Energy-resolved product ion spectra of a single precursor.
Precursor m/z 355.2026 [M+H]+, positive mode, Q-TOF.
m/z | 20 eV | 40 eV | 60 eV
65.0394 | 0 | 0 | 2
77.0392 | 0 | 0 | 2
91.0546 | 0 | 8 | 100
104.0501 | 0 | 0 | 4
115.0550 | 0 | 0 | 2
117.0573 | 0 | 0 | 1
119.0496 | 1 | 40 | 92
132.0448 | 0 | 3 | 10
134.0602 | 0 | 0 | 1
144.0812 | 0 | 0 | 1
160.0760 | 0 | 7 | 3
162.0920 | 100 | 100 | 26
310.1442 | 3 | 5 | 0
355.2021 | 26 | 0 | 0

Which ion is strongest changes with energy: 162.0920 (C10H12NO+) at the low end, 91.0546 (C7H7+) at the high end.
Question: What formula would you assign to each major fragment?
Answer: 162.0920 C10H12NO+, 132.0448 C8H6NO+, 119.0496 C8H7O+, 91.0546 C7H7+
Question: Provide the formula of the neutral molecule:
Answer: C21H26N2O3
Question: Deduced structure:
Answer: COc1cccc(C2CN(C(=O)c3ccccc3CN(C)C)CCO2)c1
